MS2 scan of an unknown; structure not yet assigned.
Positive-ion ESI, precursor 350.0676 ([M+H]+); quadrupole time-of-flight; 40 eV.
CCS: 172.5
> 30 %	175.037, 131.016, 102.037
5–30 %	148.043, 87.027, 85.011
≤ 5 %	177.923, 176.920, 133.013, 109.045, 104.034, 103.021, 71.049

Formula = C14H14F3NO4S
Smiles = c1(CC(=O)NC2(C(=O)O)CCSC2)ccc(OC(F)(F)F)cc1
